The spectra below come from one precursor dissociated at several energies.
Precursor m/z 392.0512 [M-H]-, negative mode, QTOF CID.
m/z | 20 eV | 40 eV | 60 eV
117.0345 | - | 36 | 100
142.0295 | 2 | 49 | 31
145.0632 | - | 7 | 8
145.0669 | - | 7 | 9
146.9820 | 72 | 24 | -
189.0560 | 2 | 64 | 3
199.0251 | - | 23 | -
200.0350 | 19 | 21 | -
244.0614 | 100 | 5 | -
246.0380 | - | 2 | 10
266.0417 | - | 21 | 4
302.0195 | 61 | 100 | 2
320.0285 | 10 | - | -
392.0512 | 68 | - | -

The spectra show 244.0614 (C13H10NO4-) as the strongest signal at low energy, with 117.0345 (C8H5O-) taking its place at high energy.
1. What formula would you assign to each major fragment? 302.0195 C16H7ClF2NO-; 266.0417 C16H6F2NO-; 244.0614 C13H10NO4-; 200.0350 C11H6NO3-; 189.0560 C11H9O3-; 146.9820 C6H2ClF2-; 142.0295 C9H4NO-; 117.0345 C8H5O-
2. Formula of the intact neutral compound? C19H14ClF2NO4
3. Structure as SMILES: CCOC(=O)c1oc2ccccc2c1CNC(=O)c1cc(F)c(F)cc1Cl
